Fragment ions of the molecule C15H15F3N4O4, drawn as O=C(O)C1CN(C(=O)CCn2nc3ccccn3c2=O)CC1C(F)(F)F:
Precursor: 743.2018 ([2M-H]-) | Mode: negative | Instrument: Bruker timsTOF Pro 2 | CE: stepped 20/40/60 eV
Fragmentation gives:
         mz  norm. int.
=======================
    134.035          29
    287.096           9
    307.102           8
    371.098         100
Ion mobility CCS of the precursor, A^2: 239.3
